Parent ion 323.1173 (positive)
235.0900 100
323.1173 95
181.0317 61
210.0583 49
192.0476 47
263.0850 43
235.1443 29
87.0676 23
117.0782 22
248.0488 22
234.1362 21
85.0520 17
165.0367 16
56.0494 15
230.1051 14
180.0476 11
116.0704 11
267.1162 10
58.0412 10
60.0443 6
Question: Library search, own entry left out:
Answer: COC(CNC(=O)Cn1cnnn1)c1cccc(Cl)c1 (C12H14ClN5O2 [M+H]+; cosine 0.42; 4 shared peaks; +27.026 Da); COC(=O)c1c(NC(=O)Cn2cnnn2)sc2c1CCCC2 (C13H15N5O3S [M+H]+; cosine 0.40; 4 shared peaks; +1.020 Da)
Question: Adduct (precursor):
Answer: [M+H]+
Question: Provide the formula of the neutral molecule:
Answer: C14H18N4O3S
Question: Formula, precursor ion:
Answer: C14H19N4O3S+
Question: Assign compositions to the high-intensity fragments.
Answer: 248.0488 C11H10N3O2S+; 116.0704 C5H10NO2+; 56.0494 C3H6N+
Question: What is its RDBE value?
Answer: 8
Question: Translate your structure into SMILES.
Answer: COCCNC(=O)Cn1nnc2sc3c(c2c1=O)CCCC3
Question: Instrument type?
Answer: Orbitrap ID-X
Question: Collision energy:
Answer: 15% (normalized)
